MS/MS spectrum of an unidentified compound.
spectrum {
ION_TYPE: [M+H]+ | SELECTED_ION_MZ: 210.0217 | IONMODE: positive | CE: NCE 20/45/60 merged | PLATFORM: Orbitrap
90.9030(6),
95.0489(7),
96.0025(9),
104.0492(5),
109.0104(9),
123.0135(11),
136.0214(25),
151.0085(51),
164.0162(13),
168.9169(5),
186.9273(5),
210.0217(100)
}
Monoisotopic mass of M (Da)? 209.0147. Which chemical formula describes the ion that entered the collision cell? C9H8NO3S+. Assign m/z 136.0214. C7H6NS+. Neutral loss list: CH2O2 (formic acid (or H2O + CO)) to 164.0162. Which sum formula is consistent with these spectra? C9H7NO3S. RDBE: 7. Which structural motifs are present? carboxylic acid, benzene ring. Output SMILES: O=C(O)Cn1sc(=O)c2ccccc21.
